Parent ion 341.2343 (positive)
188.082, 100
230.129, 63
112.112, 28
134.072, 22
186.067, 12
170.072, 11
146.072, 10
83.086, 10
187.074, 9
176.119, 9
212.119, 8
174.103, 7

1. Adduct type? [M+H]+
2. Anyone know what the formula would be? C20H28N4O
3. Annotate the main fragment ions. 230.129 C13H16N3O+, 188.082 C10H10N3O+, 112.112 C7H14N+
4. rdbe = 9
5. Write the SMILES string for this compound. CC(C)n1ncc2ccc(NC(=O)C3CN(C4CCCCC4)C3)cc21
6. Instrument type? Bruker timsTOF Pro 2
7. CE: 40 eV
8. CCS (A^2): 196.6
